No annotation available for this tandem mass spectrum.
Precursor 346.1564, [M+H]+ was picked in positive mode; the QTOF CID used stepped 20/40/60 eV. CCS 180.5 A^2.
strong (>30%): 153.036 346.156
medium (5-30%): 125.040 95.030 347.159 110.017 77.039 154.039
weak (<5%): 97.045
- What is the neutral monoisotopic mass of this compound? 345.1489
- Elemental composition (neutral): C18H20FN3O3
- What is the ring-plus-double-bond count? 10
- What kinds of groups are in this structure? amide, methoxy, benzene ring, pyrrolidine, aryl fluoride
- 2D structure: COc1cc(C(=O)N2CC3CCCC3(c3nnc(C)o3)C2)ccc1F
